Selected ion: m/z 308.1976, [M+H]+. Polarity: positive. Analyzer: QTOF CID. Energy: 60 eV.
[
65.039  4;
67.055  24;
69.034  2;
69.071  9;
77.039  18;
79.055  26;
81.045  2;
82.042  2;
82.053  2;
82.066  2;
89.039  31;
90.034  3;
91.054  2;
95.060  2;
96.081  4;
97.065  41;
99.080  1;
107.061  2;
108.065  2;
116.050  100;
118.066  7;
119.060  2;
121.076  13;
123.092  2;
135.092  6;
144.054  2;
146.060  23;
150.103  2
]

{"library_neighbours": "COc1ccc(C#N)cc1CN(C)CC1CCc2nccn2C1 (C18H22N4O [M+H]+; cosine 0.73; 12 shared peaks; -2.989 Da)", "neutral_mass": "307.1896", "formula": "C16H25N3O3", "smiles": "COCC1(C(=O)N2CCC(c3ncc[nH]3)CC2)CCOCC1"}
